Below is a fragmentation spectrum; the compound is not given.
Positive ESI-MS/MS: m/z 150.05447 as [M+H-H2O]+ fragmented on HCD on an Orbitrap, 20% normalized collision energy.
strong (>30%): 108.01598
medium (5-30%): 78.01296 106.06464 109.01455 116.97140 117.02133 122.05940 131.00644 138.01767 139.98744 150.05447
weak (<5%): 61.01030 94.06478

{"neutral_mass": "167.0582", "precursor_ion": "C8H8NO2+", "fragments": "122.05940 C7H8NO+; 106.06464 C7H8N+; 94.06478 C6H8N+", "neutral_losses": "CO (carbon monoxide) to 122.05940, CO2 (carbon dioxide) to 106.06464", "formula": "C8H9NO3", "rdbe": "5", "groups": "carboxylic acid; pyridine", "smiles": "OC(=O)c1cn(C)c(C)cc1=O"}
